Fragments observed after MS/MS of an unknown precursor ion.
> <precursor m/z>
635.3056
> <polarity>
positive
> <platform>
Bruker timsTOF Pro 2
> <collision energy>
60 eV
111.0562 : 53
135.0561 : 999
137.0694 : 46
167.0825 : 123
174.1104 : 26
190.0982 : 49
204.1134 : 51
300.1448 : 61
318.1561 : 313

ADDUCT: [2M+H]+
FORMULA: C15H19N5O3
NAME: N-[(3S,4S)-4-[(1-methyl-1H-pyrazol-4-yl)oxy]oxolan-3-yl]-4H,5H,6H-pyrrolo[1,2-b]pyrazole-2-carboxamide
SMILES: c1c(C(=O)NC2COCC2Oc2cnn(C)c2)nn2c1CCC2
